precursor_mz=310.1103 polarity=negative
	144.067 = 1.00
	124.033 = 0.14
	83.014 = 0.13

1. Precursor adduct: [M-H]-
2. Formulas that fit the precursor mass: C15H18FNO5 (+2.2 ppm), C12H23Cl2N3O2 (+2.7 ppm), C13H18ClN5O2 (+8.6 ppm); 36 CHNOPSFCl formulas within 10 ppm
3. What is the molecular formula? C15H18FNO5
4. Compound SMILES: COc1ccc(F)cc1CC(=O)N1CCOCC1CC(=O)O
5. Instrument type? Bruker timsTOF Pro 2
6. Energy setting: 40 eV
7. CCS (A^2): 168.7
